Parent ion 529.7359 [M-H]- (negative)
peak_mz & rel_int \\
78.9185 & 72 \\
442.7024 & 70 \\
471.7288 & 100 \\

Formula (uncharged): C11H9Br4N3O2. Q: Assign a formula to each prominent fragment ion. 471.7288 C9H6Br4N3-, 442.7024 C8H3Br4N2-, 78.9185 Br-. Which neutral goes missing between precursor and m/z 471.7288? C2H2O2. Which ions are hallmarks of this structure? 78.9185 = bromide. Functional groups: carboxylic acid; benzene ring; imidazole; aryl bromide. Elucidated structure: CN(C)c1nc2c(Br)c(Br)c(Br)c(Br)c2n1CC(=O)O. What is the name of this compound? TMCB. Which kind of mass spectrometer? Orbitrap ID-X. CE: 20% (normalized).
